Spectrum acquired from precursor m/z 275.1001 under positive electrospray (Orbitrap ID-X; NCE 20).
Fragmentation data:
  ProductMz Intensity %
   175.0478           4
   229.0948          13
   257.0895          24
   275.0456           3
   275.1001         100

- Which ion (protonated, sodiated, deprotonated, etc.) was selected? [M+H]+
- What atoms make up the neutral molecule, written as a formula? C12H13F3N2O2
- What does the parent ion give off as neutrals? H2O (water) to 257.0895, CH2O2 (formic acid (or H2O + CO)) to 229.0948
- Proposed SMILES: O=C(O)C1CCN(c2ccc(C(F)(F)F)cn2)CC1
